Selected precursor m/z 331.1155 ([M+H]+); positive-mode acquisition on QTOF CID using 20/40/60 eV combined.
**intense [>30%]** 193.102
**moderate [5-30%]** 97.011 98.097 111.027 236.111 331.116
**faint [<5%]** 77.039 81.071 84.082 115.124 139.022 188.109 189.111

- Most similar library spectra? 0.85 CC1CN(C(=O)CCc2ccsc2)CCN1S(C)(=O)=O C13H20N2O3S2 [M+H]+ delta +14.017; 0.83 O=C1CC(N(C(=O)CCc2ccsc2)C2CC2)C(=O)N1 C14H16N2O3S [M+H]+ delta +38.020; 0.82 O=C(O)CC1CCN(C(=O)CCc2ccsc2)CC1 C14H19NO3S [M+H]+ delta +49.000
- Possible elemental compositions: C22H18OS (+1.2 ppm), C13H18F4O5 (-2.5 ppm), C14H22N2O3S2 (+3.1 ppm), C17H18F4S (+5.1 ppm), C10H20ClFN4O5 (-7.3 ppm); 72 CHNOPSFCl formulas within 10 ppm
- Suggest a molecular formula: C14H22N2O3S2
- Total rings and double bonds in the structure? 5
- What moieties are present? amide; sulfonamide; piperidine; thiophene
- SMILES: CS(=O)(=O)NCC1CCCCN1C(=O)CCc1ccsc1
- Title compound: N-({1-[3-(thiophen-3-yl)propanoyl]piperidin-2-yl}methyl)methanesulfonamide
